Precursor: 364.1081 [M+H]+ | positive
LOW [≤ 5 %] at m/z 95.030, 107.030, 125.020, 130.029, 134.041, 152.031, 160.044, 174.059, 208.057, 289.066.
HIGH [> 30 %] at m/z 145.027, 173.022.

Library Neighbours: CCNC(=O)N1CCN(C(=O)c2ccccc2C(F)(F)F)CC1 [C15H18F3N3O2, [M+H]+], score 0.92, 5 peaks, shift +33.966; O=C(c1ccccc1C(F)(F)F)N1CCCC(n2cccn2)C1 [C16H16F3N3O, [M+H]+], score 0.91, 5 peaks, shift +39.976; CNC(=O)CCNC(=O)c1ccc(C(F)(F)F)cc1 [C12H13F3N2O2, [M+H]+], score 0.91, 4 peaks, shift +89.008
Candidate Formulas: C16H23Cl2NO4 (+1.1 ppm), C12H24ClFNO6P (-1.5 ppm), C20H14FN3O3 (-3.0 ppm), C18H13F4N3O (+3.7 ppm), C15H14FN5O5 (+8.1 ppm); 107 CHNOPSFCl formulas within 10 ppm
Formula: C18H13F4N3O
Fragments: 173.022 C8H4F3O+, 145.027 C7H4F3+, 95.030 C6H4F+
Smiles: Cc1cc(NC(=O)c2ccccc2C(F)(F)F)n(-c2ccccc2F)n1
Instrument: Bruker timsTOF Pro 2
Collision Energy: 60 eV
Ccs: 174.5
